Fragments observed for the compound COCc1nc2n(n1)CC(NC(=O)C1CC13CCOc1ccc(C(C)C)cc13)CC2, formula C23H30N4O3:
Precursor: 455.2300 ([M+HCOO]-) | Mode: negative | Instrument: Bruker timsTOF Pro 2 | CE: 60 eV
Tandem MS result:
m=172.0925;h=5, m=185.0940;h=11, m=186.1051;h=6, m=186.1078;h=10, m=199.1136;h=20 C14H15O-, m=201.1299;h=100 C14H17O-, m=227.1056;h=6
